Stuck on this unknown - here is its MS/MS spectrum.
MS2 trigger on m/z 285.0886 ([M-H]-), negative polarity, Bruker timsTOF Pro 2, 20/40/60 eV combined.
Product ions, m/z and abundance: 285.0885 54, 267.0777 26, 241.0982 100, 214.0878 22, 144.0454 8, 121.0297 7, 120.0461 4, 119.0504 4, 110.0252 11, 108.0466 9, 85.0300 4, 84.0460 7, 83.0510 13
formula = C15H14N2O4
smiles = O=C(O)C1CC1C(=O)NCc1coc(-c2ccccc2)n1
